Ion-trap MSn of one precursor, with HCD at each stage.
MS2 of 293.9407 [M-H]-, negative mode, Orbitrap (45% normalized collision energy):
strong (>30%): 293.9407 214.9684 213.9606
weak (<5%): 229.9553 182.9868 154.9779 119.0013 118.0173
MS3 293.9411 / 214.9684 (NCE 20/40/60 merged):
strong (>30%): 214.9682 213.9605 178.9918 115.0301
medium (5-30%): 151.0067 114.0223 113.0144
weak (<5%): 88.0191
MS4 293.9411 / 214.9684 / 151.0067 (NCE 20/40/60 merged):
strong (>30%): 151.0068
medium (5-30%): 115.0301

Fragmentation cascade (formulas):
C7H5ClN3O4S2-, minus HNO2S gives C7H4ClN2O2S-, minus O2S gives C7H4ClN2-
1. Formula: C7H6ClN3O4S2
2. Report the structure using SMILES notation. NS(=O)(=O)c1cc2c(cc1Cl)NC=NS2(=O)=O
3. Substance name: chlorothiazide
